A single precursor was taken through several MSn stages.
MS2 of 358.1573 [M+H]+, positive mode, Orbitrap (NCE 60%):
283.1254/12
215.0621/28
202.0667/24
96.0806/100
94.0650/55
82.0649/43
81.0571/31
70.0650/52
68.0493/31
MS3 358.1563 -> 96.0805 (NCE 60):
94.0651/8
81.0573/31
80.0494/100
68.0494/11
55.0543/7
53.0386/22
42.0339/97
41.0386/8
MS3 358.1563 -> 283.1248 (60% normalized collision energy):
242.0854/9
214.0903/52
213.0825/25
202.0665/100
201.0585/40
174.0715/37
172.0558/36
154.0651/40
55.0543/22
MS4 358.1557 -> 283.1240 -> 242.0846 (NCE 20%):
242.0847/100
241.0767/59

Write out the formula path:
C19H21FN3O3+ -(C13H11FN2O3)-> C6H10N+
C19H21FN3O3+ -(C2H5NO2)-> C17H16FN2O+ -(C3H5)-> C14H11FN2O+
Q: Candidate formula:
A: C19H20FN3O3
Q: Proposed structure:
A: CN1CC2CC1CN2c1cc2c(cc1F)c(=O)c(C(=O)O)cn2C1CC1
Q: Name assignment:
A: Danofloxacin
